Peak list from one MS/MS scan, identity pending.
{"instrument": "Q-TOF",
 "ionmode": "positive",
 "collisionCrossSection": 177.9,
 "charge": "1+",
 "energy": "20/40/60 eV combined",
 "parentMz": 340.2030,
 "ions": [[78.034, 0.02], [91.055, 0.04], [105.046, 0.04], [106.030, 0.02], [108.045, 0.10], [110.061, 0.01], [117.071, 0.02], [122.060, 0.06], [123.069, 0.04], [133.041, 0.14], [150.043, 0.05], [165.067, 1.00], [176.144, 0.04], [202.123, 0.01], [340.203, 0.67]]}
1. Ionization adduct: [M+H]+
2. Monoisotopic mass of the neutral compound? 339.1947
3. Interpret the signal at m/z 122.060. C7H8NO+
4. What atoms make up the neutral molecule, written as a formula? C20H25N3O2
5. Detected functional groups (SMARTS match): methoxy, urea, benzene ring, pyridine, piperidine
6. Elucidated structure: C1(C)(c2ccccc2)CCCN(C(=O)NCc2ccc(OC)nc2)C1
7. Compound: N-[(6-methoxypyridin-3-yl)methyl]-3-methyl-3-phenylpiperidine-1-carboxamide
